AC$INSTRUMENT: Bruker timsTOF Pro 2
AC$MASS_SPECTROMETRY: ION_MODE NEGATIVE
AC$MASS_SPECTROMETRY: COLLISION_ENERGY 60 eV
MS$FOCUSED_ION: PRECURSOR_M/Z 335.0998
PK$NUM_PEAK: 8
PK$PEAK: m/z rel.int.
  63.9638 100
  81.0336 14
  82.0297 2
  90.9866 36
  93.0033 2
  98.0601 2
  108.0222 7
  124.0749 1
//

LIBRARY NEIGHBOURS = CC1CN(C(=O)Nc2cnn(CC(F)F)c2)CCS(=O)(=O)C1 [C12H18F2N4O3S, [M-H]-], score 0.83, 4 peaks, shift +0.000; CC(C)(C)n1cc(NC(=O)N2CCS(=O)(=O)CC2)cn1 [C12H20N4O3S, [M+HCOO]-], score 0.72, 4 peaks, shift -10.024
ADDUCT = [M-H]-
FORMULA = C12H18F2N4O3S
FRAGMENTS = 90.9866 C2H3O2S-; 81.0336 C5H5O-; 63.9638 O2S-
GROUPS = sulfone, urea, pyrazole
SMILES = CC1CCN(C(=O)Nc2cnn(CC(F)F)c2)CCS1(=O)=O
